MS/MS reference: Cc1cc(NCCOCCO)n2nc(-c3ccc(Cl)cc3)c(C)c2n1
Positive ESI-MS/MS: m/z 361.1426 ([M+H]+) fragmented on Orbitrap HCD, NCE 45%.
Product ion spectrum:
major (above 30% of base peak): 45.0335 [C2H5O+], 136.0870, 162.1027, 273.0902 [C14H14ClN4+], 299.1060 [C16H16ClN4+], 361.1424 [C18H22ClN4O2+]
moderate (5-30%): 119.0604, 135.0917, 164.1184, 224.1395, 232.0637, 258.0788 [C14H13ClN3+], 272.0943
minor (below 5%): 109.0761, 121.0761, 256.0637 [C14H11ClN3+]
